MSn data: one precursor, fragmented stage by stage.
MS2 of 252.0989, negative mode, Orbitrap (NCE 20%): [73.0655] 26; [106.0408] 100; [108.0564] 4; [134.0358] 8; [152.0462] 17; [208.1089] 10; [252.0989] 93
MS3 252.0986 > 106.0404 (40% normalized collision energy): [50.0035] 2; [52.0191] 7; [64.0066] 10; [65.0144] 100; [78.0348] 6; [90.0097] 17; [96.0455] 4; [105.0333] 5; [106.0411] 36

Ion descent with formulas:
C11H14N3O4- -(C6H10O4)-> C5H4N3-
Precursor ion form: [M-H]-
So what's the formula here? C11H15N3O4
Can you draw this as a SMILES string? CC(C)(C)OC(=O)N1Cc2[nH]ncc2C1C(=O)O
Which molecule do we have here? (R)-5-(TERT-BUTOXYCARBONYL)-2,4,5,6-TETRAHYDROPYRROLO[3,4-C]PYRAZOLE-4-CARBOXYLIC ACID
